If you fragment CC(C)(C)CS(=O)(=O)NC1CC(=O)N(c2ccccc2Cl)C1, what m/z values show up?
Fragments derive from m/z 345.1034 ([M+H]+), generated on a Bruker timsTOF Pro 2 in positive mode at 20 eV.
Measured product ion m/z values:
large, over 30%: m/z 194.0373 211.0638 345.1041
medium, 5 to 30%: m/z 152.0270
small, up to 5%: m/z 169.0535
